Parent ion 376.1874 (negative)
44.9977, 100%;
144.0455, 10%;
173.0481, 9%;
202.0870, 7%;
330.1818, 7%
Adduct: [M+HCOO]-
Candidate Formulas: C18H25N3O3 (-1.2 ppm), C13H26ClN7O (+1.4 ppm), C13H25F4N3O2 (+2.7 ppm), C11H22FN9O2 (+3.5 ppm); 14 CHNOPSFCl formulas within 5 ppm
Formula: C18H25N3O3
Fragments: 330.1818 C18H24N3O3-, 173.0481 C10H7NO2-, 144.0455 C9H6NO-
Smiles: CCOc1ccc(C2CC2NC(=O)N2CC(=O)N(C)C(C)C2)cc1
Instrument: Orbitrap ID-X, MSn scans merged into one pseudo-MS2
Collision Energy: merged NCE 15/20/40/60
